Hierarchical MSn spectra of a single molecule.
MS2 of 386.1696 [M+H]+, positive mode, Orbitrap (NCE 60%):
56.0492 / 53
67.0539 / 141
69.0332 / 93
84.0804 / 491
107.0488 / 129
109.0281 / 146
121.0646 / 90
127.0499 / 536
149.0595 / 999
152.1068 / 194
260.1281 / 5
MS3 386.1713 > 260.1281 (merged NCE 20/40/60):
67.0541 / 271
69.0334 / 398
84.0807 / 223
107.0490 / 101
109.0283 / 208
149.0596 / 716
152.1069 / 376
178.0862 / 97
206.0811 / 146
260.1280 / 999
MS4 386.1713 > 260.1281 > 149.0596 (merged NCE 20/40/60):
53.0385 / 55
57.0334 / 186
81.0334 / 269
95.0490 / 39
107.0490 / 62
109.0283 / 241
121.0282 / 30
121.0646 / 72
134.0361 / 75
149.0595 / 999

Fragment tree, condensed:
C20H24N3O5+ -(C5H6N2O2)-> C15H18NO3+ -(C6H9NO)-> C9H9O2+
Formula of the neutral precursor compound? C20H23N3O5. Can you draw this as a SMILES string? COc1cnc(OC2CCN(C(=O)C3Oc4ccccc4OC3C)CC2)nc1.
